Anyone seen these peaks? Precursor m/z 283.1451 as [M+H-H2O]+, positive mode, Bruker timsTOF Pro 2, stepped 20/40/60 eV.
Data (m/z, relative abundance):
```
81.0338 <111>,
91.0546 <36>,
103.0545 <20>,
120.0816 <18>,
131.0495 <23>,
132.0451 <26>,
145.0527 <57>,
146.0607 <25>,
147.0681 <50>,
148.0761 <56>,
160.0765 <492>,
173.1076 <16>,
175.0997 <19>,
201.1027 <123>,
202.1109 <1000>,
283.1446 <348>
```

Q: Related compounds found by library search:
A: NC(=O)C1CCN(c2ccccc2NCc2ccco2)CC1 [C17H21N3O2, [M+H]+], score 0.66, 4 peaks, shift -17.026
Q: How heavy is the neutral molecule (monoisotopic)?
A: 300.1474
Q: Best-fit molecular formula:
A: C17H20N2O3
Q: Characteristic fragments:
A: 91.0546 = benzyl/tropylium
Q: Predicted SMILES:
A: O=C(Cc1ccccc1O)N1CCN(Cc2ccco2)CC1
